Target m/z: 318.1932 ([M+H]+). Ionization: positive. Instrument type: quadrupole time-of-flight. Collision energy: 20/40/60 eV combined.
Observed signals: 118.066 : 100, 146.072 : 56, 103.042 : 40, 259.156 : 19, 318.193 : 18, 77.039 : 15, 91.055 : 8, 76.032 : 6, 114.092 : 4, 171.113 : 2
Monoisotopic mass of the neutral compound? 317.1852
Write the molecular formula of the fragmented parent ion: C16H24N5O2+
MS2 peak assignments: 259.156 C14H19N4O+, 146.072 C8H8N3+, 118.066 C8H8N+, 114.092 C6H12NO+, 103.042 C7H5N+, 91.055 C7H7+, 77.039 C6H5+, 76.032 C6H4+
Fragment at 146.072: C8H8N3+
Which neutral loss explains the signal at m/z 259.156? C2H5NO
Peaks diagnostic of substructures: 91.055 = benzyl/tropylium; 77.039 = phenyl
What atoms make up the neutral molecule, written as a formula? C16H23N5O2
How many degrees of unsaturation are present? 8
Please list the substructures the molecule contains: amide; methoxy; tertiary amine; benzene ring; pyrrolidine
In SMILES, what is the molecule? CNC(=O)C1(COC)CCCN1Cc1ccc2c(c1)nnn2C
